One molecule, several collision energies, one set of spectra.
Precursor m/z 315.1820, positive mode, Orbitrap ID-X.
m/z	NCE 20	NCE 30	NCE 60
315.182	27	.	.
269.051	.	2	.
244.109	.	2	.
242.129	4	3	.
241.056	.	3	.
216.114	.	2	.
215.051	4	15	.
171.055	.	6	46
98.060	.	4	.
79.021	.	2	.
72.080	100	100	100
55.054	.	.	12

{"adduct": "[M+H]+", "fragments": "171.055 C10H7N2O+, 72.080 C4H10N+, 55.054 C4H7+", "formula": "C17H22N4O2", "smiles": "CN(C)C(=O)Cn1ccc2cc(NC(=O)N3CCCC3)ccc21"}
